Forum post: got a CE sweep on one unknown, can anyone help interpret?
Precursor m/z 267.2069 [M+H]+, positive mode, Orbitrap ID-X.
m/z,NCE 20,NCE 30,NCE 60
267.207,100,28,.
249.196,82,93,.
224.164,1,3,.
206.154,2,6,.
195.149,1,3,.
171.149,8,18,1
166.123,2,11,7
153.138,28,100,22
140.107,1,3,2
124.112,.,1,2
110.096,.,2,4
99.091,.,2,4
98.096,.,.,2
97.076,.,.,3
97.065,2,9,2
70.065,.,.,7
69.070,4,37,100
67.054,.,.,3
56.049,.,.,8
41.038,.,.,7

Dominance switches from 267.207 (C15H27N2O2+) to 69.070 (C5H9+) across the collision energy range.
FRAGMENTS	249.196 C15H25N2O+, 171.149 C9H19N2O+, 166.123 C10H16NO+, 153.138 C9H17N2+, 69.070 C5H9+
FORMULA	C15H26N2O2
SMILES	O=C(C1CCCC1)N1CCN(CC(O)C2CC2)CC1
